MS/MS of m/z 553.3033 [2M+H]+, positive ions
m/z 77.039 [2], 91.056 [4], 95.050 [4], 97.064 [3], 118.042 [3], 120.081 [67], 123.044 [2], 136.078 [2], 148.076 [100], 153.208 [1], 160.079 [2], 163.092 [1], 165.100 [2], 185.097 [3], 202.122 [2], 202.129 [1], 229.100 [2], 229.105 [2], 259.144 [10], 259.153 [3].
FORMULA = C15H20N2O3
PRECURSOR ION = C30H41N4O6+
FRAGMENTS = 259.144 C15H19N2O2+, 148.076 C9H10NO+, 120.081 C8H10N+, 95.050 C6H7O+, 91.056 C7H7+
RDBE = 7
SMILES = c1cc(CNC(=O)C2CC(C)(O)C2)ccc1C(=O)NC
INSTRUMENT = Bruker timsTOF Pro 2
COLLISION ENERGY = 60 eV
CCS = 232.2
